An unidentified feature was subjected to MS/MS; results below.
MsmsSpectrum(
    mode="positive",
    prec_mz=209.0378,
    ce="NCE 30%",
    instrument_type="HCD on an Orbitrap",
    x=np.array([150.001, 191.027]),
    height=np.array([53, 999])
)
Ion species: [M+H]+. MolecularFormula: C9H8N2O2S. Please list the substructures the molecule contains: carboxylic acid; thiazole. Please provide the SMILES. Cc1nc(-c2c[nH]cc2C(=O)O)cs1. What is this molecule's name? 4-(2-methyl-1,3-thiazol-4-yl)-1H-pyrrole-3-carboxylic acid.
